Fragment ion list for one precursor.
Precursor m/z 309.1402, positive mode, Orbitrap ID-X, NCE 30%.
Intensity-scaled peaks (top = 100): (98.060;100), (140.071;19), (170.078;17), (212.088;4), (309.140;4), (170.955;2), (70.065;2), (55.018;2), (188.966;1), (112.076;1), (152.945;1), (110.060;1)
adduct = [M+H]+
formula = C16H18F2N2O2
smiles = O=C1CCCC(CC(=O)N2CCCc3cc(F)c(F)cc32)N1
